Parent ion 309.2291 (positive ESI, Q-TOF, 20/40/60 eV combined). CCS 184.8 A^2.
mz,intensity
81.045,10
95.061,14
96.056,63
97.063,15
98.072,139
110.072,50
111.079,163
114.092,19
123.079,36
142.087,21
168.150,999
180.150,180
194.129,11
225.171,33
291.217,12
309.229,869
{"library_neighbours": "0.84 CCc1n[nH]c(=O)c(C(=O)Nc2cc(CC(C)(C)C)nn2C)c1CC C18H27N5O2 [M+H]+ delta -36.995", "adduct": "[M+H]+", "candidate_formulas": "C9H28N10S (-0.3 ppm), C13H29FN4O3 (-1.8 ppm), C16H28N4O2 (+1.9 ppm), C14H33N2O3P (-3.4 ppm), C15H32O6 (+6.3 ppm); 11 CHNOPSFCl formulas within 10 ppm", "formula": "C16H28N4O2", "groups": "amide, pyrazole", "smiles": "C(=O)(NCC(=O)Nc1cc(CC(C)(C)C)nn1C)C(C)(C)C"}
